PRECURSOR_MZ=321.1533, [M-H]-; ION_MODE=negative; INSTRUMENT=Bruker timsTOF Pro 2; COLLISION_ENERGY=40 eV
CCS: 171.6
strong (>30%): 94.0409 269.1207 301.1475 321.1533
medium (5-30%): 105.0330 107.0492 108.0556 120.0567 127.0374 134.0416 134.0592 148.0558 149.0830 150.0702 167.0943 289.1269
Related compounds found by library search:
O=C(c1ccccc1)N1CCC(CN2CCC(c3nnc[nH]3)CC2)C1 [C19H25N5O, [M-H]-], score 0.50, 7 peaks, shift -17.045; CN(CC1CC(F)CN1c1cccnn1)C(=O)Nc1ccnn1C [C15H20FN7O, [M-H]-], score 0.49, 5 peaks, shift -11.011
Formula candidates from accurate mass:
C16H20F2N4O (+0.2 ppm), C11H20F6N4 (+4.2 ppm), C8H21F3N6O4 (+9.1 ppm); 32 CHNOPSFCl formulas within 10 ppm
Neutral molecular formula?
C16H20F2N4O
Total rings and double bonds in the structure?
8
Q: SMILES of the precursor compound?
COC1CN(CCCc2c(F)cccc2F)CC1c1c[nH]nn1
